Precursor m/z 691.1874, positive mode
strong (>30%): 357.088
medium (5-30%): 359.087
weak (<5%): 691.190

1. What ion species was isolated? [2M+Na]+
2. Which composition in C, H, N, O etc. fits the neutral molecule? C16H18N2O4S
3. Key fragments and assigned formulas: 357.088 C16H18N2NaO4S+
4. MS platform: Bruker timsTOF Pro 2
5. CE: 20/40/60 eV combined
6. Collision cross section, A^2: 257.6
